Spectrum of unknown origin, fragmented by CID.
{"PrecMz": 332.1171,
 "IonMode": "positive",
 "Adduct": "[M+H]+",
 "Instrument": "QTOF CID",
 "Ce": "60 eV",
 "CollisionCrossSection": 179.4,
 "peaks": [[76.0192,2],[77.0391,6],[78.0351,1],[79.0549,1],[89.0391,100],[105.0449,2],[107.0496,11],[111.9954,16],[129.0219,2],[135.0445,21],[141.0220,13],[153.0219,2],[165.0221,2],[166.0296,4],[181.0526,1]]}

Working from [M+H]+: M = 332.1171 - 1.0073 = 331.1098 Da.
formula_candidates=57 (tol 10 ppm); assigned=C17H18ClN3O2; error=+3.2 ppm; rdbe=10
Given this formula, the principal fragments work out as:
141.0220 C6H6ClN2+, loss of C11H13NO2
135.0445 C8H7O2+, loss of C9H12ClN3
111.9954 C5H3ClN+, loss of C12H16N2O2
107.0496 C7H7O+, loss of C10H12ClN3O
89.0391 C7H5+, loss of C10H14ClN3O2
The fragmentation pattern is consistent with O=C(NC1CCN(c2ncccc2Cl)C1)c1cccc(CO)c1, formula C17H18ClN3O2.
Alternative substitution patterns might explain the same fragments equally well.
